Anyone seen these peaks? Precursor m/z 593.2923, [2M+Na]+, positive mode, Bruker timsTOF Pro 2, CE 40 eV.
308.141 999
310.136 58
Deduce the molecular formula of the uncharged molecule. C13H23N3O2S. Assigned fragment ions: 308.141 C13H23N3NaO2S+.
